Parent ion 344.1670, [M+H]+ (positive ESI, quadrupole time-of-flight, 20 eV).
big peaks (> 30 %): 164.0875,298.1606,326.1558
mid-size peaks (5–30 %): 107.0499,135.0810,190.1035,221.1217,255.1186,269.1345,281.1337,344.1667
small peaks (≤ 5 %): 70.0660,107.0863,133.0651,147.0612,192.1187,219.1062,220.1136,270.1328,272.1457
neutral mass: 343.1584
formula: C20H22FNO3
fragments: 326.1558 C20H21FNO2+, 298.1606 C19H21FNO+, 221.1217 C13H16FNO+, 220.1136 C13H15FNO+, 190.1035 C12H13FN+, 164.0875 C10H11FN+, 135.0810 C9H11O+, 133.0651 C9H9O+
rdbe: 10
smiles: CC(Oc1cccc(CO)c1)C(=O)N1CCCC1c1cccc(F)c1
name: 1-[2-(3-fluorophenyl)pyrrolidin-1-yl]-2-[3-(hydroxymethyl)phenoxy]propan-1-one
